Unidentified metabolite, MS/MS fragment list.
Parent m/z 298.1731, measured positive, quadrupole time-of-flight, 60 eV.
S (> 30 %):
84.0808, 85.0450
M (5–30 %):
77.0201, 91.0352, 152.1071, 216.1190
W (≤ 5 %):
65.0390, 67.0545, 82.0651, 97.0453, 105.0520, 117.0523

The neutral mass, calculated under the [M+H]+ assumption, is 298.1731 - 1.0073 = 297.1658 Da.
Q: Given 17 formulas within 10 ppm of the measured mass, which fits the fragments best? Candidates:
C15H21F2N3O +1.9 ppm, 100%
C8H18F3N9 +7.1 ppm, 100%
C10H24FN5O2S +7.9 ppm, 86%
No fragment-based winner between C15H21F2N3O and C8H18F3N9; C15H21F2N3O is assigned (+1.9 ppm, RDBE 6).
With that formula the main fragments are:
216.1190 C11H16F2NO+, loss of C4H6N2
152.1071 C9H14NO+, loss of C6H8F2N2
85.0450 C5H6F+, loss of C10H16FN3O
84.0808 C5H10N+, loss of C10H12F2N2O
77.0201 C3H3F2+, loss of C12H19N3O
Possible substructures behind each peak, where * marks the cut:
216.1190 *CC1CCCN1C(=O)CC1CC(F)(F)C1
84.0808 *CC1CCCN1*
77.0201 *CC(F)(F)C*
This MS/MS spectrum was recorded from Cc1nccn1CC1CCCN1C(=O)CC1CC(F)(F)C1, which has the formula C15H21F2N3O.
